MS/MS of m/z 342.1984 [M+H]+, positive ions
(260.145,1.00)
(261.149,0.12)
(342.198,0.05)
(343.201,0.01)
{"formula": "C20H24FN3O", "fragments": "260.145 C16H19FNO+", "smiles": "C1(C(=O)N2CCCCC2Cn2cc(C)cn2)CC1c1ccccc1F", "instrument": "Bruker timsTOF Pro 2", "collision_energy": "20 eV", "ccs": "184.1"}
